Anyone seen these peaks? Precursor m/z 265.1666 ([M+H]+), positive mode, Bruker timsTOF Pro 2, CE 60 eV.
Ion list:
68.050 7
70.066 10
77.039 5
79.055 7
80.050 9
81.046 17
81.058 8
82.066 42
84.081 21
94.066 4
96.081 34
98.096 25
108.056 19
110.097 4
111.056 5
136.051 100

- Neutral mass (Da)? 264.1586
- Formulas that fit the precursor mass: C13H20N4O2 (+2.6 ppm), C11H25N2O3P (-3.6 ppm), C13H28OS2 (+4.4 ppm); 7 CHNOPSFCl formulas within 10 ppm
- Which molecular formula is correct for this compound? C13H20N4O2
- Label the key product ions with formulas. 136.051 C6H6N3O+, 96.081 C6H10N+, 82.066 C5H8N+
- Key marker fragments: 84.081 = tetrahydropyridinium (piperidine type)
- Compound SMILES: COC1(C)CCCN(C(=O)Nc2ccnnc2C)C1
- What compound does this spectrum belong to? 3-methoxy-3-methyl-N-(3-methylpyridazin-4-yl)piperidine-1-carboxamide
